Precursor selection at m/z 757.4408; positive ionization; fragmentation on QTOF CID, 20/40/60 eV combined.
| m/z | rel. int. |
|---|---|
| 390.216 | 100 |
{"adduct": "[2M+Na]+", "formula": "C22H29N3O2", "fragments": "390.216 C22H29N3NaO2+"}
